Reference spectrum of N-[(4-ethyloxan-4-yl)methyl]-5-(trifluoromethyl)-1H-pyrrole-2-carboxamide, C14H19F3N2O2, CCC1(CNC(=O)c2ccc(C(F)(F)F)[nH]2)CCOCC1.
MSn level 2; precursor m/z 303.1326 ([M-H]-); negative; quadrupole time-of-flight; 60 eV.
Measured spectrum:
          MZ       height
      74.004           54
      94.011          338
     112.000           83
     113.008          559
     133.015          999
     134.022          339
     159.016           34
     161.002           23
     161.010          109
